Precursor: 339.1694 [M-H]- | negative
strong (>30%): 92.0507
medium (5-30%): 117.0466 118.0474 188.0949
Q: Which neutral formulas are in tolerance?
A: C16H20N8O (+2.0 ppm), C17H34Cl2S (+2.5 ppm), C12H25FN4O6 (+2.5 ppm), C15H24N4O5 (+5.9 ppm); 41 CHNOPSFCl formulas within 10 ppm
Q: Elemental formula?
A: C16H20N8O
Q: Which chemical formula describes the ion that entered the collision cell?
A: C16H19N8O-
Q: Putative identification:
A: 1-[1-(1-phenyl-1H-1,2,3,4-tetrazol-5-yl)ethyl]-3-[3-(1H-pyrazol-1-yl)propyl]urea
Q: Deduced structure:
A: CC(NC(=O)NCCCn1cccn1)c1nnnn1-c1ccccc1
Q: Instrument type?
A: Bruker timsTOF Pro 2
Q: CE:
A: 40 eV
Q: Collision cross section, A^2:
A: 181.1
